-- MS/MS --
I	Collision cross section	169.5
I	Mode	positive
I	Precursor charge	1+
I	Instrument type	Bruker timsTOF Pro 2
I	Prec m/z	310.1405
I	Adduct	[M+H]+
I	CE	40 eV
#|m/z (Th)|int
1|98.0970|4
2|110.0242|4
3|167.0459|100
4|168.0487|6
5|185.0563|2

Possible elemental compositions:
C14H19N3O5 (+2.4 ppm), C17H18F3NO (-2.7 ppm), C14H19F4NO2 (-6.4 ppm); 30 CHNOPSFCl formulas within 10 ppm
Proposed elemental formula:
C14H19N3O5
Assign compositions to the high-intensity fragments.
167.0459 C7H7N2O3+, 110.0242 C5H4NO2+, 98.0970 C6H12N+
Propose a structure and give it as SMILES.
CCC1(C(=O)O)CCN(C(=O)c2cn(C)c(=O)n(C)c2=O)C1
